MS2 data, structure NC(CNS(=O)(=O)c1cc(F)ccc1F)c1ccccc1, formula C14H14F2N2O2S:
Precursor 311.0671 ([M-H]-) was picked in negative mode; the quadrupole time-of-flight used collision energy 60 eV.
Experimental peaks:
mz <- c(72.0018, 73.0085, 93.0145, 113.0196)
intensity <- c(0.03, 0.05, 1.00, 0.69)
label <- c(NA, "C6H-", "C6H2F-", NA)
Ion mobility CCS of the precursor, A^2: 167.9
